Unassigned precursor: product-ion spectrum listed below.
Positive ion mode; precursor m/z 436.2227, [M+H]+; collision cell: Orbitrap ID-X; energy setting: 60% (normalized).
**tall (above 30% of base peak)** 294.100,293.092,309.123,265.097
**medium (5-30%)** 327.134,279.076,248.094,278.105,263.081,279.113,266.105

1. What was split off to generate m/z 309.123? C7H13NO
2. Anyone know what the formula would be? C25H29N3O4
3. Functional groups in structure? amide, methoxy, aniline nitrogen, benzene ring, pyridine, piperidine
4. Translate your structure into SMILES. COc1ccc(Nc2cc(C(=O)N3CCCC(C)C3)nc3cc(OC)c(OC)cc23)cc1
5. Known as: 6,7-DIMETHOXY-N-(4-METHOXYPHENYL)-2-(3-METHYLPIPERIDINE-1-CARBONYL)QUINOLIN-4-AMINE
